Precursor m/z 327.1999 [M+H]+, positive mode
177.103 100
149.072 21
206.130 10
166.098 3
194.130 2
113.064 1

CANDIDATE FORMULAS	C11H30N6OS2 (+1.1 ppm), C16H24F2N4O (+2.5 ppm), C14H30O8 (-4.4 ppm), C12H31N4O2PS (+6.4 ppm), C11H27FN6O2S (+8.0 ppm); 25 CHNOPSFCl formulas within 10 ppm
FORMULA	C16H24F2N4O
PRECURSOR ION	C16H25F2N4O+
SMILES	CCN(CC)c1ccc(C(=O)NCC2CCNCC2(F)F)cn1
NAME	6-(diethylamino)-N-[(3,3-difluoropiperidin-4-yl)methyl]pyridine-3-carboxamide
INSTRUMENT	Bruker timsTOF Pro 2
COLLISION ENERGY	40 eV
CCS	185.1
